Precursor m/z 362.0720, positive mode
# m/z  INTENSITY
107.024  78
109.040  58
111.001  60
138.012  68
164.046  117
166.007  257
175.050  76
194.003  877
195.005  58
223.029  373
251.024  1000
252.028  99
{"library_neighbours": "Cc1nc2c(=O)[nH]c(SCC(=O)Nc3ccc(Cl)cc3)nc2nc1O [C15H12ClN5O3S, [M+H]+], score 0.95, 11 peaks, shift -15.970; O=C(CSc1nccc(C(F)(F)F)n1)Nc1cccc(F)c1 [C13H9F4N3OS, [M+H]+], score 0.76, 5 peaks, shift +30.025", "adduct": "[M+H]+", "formula": "C15H12FN5O3S", "rdbe": "12", "smiles": "Cc1nc2c(=O)[nH]c(SCC(=O)Nc3ccc(F)cc3)nc2nc1O", "instrument": "Bruker timsTOF Pro 2", "collision_energy": "stepped 20/40/60 eV", "ccs": "184.8"}
